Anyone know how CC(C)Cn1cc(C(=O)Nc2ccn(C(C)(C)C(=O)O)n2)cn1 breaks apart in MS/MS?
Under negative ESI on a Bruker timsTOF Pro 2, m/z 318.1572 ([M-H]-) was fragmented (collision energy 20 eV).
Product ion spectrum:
#m/e | Intensity
107.0612 | 3
166.0988 | 100
232.1203 | 14
274.1668 | 7
318.1568 | 90
Collision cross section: 173.7
